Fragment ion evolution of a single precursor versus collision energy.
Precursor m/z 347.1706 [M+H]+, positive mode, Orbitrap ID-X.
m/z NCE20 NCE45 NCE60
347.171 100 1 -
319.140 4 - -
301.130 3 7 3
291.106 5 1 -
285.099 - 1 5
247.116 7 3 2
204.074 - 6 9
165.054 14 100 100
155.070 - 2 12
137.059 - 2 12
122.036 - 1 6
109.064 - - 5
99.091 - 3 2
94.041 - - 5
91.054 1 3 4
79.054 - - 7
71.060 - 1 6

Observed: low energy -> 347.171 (C17H23N4O4+) base peak; high energy -> 165.054 (C9H9O3+) base peak.
FORMULA	C17H22N4O4
SMILES	CCOc1ncc(NC(=O)c2ccc(OC)c(OC)c2)c(N(C)C)n1
